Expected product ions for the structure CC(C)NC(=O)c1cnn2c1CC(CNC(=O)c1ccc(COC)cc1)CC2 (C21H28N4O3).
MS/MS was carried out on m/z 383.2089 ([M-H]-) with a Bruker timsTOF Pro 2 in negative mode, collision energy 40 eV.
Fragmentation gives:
big peaks, over 30%: [133.0762 [C8H9N2-] 164.0725 [C9H10NO2-] 218.1298 [C12H16N3O-]]
mid-size peaks, 5 to 30%: [131.0600 [C8H7N2-] 133.0828]
small peaks, up to 5%: [121.0671 [C8H9O-] 121.0757 [C7H9N2-] 298.1567 [C17H20N3O2-] 383.2039]
